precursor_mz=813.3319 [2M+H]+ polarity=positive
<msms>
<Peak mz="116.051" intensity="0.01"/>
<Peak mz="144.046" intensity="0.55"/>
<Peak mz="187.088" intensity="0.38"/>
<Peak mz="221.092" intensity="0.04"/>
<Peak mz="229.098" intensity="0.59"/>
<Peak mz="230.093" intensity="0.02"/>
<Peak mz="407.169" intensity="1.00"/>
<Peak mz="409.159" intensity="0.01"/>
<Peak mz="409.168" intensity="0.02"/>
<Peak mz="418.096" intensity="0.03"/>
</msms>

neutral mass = 406.1617
formula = C20H21F3N4O2
smiles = Cc1nn(CC(F)(F)F)c(C)c1C1COCCN1C(=O)c1cccc2cc[nH]c12
instrument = Bruker timsTOF Pro 2
collision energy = stepped 20/40/60 eV
ccs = 267.3
